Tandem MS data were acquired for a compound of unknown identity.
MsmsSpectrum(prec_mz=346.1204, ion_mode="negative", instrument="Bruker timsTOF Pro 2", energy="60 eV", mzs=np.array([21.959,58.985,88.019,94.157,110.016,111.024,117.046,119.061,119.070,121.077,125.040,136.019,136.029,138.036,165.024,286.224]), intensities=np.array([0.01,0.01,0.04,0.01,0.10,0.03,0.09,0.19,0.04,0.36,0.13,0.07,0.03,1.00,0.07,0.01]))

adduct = [M-H]-
formula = C17H18FN3O4
rdbe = 10
smiles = COc1ccc(C(NC(=O)c2n[nH]c3c2CCCC3)C(=O)O)cc1F
